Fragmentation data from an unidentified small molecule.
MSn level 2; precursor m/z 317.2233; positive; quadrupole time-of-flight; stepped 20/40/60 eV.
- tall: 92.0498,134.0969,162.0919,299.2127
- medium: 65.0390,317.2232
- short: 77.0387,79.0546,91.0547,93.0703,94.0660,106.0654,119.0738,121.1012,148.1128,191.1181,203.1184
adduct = [M+H]+
precursor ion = C19H29N2O2+
fragments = 299.2127 C19H27N2O+, 203.1184 C12H15N2O+, 162.0919 C10H12NO+, 148.1128 C10H14N+, 134.0969 C9H12N+, 119.0738 C8H9N+, 92.0498 C6H6N+, 65.0390 C5H5+
formula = C19H28N2O2
rdbe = 7
smiles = c1ccc(NC(C)C)cc1C(=O)N1CCC2(O)CCCCC2C1
